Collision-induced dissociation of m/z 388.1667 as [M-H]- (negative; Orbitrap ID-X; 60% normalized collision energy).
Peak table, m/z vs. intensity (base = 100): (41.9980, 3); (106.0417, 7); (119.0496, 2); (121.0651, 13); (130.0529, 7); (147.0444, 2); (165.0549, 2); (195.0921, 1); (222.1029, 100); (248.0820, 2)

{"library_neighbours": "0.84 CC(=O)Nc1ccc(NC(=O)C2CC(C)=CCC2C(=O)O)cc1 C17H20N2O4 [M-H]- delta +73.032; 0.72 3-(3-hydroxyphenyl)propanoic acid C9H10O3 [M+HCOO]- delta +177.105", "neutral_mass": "389.1739", "candidate_formulas": "C23H23N3O3 (+0.1 ppm), C12H28FN5O6S (-1.2 ppm), C14H29ClFN3O6 (+2.8 ppm), C16H20FN9O2 (+4.1 ppm); 46 CHNOPSFCl formulas within 5 ppm", "formula": "C23H23N3O3", "rdbe": "14", "smiles": "CC1=CCC(C(=O)O)C(C(=O)Nc2ccc(-c3cn4cccc(C)c4n3)cc2)C1"}
